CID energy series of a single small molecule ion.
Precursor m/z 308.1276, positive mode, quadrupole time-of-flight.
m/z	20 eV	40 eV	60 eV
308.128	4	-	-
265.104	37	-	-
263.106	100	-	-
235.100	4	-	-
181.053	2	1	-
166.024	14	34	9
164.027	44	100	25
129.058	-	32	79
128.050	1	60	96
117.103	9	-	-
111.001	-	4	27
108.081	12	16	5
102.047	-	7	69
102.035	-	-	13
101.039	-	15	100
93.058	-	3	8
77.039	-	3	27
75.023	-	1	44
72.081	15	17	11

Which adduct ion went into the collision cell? [M+H]+. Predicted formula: C14H18ClN5O. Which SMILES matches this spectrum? CCC(C)(NCc1cn(-c2ccc(Cl)cc2)nn1)C(N)=O. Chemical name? 2-({[1-(4-chlorophenyl)-1H-1,2,3-triazol-4-yl]methyl}amino)-2-methylbutanamide.
